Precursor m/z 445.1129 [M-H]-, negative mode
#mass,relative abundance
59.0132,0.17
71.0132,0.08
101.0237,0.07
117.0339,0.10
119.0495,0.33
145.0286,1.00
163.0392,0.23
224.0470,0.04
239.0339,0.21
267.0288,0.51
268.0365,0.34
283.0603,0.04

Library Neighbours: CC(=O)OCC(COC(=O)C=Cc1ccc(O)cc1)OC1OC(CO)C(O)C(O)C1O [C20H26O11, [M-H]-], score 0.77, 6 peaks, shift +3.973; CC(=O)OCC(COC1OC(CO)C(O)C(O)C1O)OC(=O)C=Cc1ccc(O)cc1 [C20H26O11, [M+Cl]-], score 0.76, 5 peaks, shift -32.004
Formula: C22H22O10
Fragments: 268.0365 C15H8O5-; 267.0288 C15H7O5-; 145.0286 C9H5O2-
Smiles: COc1c(OC2OC(CO)C(O)C(O)C2O)cc2oc(-c3ccccc3)cc(=O)c2c1O
Name: Oroxylin 7-O-glucoside
Instrument: Orbitrap ID-X
Collision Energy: NCE 60
